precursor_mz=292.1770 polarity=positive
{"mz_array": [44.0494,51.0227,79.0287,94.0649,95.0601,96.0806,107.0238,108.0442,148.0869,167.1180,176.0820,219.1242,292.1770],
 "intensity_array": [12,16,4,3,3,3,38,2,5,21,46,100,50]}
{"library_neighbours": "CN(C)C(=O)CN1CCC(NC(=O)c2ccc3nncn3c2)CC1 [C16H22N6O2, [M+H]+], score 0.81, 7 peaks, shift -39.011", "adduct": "[M+H]+", "formula": "C14H21N5O2", "fragments": "219.1242 C11H15N4O+, 176.0820 C9H10N3O+, 167.1180 C9H15N2O+, 107.0238 C5H3N2O+, 51.0227 C4H3+", "rdbe": "7", "groups": "amide; tertiary amine; piperidine", "smiles": "CN(C)C(=O)CN1CCC(NC(=O)c2ccnnc2)CC1", "instrument": "Orbitrap ID-X", "collision_energy": "stepped or merged NCE 20/30/60"}
